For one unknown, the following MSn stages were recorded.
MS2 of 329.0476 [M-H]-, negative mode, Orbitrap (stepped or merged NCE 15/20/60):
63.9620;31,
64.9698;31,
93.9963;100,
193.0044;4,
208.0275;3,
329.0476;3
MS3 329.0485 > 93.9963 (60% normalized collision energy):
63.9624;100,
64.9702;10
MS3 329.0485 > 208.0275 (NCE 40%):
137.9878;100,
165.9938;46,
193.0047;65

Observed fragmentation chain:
C12H14ClN4O3S- -(C11H10ClN3O)-> CH4NO2S-
C12H14ClN4O3S- -(C3H7NO2S)-> C9H7ClN3O-
Question: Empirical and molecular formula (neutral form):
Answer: C12H15ClN4O3S
Question: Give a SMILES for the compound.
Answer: CNS(=O)(=O)CCn1cc(-c2ccc(OC)cc2Cl)nn1
